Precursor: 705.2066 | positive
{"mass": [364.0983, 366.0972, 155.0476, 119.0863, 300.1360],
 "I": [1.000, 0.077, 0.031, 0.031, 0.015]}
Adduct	[2M+Na]+
Neutral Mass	341.1086
Formula	C19H19NO3S
Fragments	364.0983 C19H19NNaO3S+; 119.0863 C9H11+
Smiles	Cc1ccc(C)c(CS(=O)(=O)Cc2cc(-c3ccccc3)on2)c1
Instrument	Bruker timsTOF Pro 2
Collision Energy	40 eV
Ccs	262.0
